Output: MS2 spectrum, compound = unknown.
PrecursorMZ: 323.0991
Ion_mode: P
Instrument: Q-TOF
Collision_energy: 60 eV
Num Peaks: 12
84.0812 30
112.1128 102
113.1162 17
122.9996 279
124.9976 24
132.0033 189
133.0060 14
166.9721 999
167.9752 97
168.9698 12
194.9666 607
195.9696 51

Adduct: [M+H]+
Diagnostic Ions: 84.0812 = tetrahydropyridinium (piperidine type)
Formula: C16H19ClN2OS
Rdbe: 8
Groups: amide; secondary amine; benzene ring; piperidine; thiophene; aryl chloride
Smiles: O=C(NCCC1CCCNC1)c1sc2ccccc2c1Cl
